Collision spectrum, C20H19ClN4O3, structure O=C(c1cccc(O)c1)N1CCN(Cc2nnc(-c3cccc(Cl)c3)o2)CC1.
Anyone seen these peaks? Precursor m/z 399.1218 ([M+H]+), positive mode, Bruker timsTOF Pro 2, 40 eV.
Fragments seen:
# strong (over 30%)
121.029; 219.112
# medium (5 to 30%)
164.072; 93.034
# weak (up to 5%)
220.110; 98.086; 220.120; 190.087; 176.068
